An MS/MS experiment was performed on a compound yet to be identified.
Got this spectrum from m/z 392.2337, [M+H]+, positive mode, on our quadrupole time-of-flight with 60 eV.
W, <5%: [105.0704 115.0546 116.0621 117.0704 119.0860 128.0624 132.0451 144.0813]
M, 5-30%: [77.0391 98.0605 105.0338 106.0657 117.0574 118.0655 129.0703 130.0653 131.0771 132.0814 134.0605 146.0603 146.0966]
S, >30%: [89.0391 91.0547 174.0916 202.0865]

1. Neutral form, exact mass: 391.2260
2. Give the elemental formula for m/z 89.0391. C7H5+
3. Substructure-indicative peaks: 105.0338 = benzoyl; 91.0547 = benzyl/tropylium
4. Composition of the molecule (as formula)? C24H29N3O2
5. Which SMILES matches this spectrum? Cc1ccc(C)c(N2CCN(C(=O)c3ccc(CN4CCCC4=O)cc3)CC2)c1
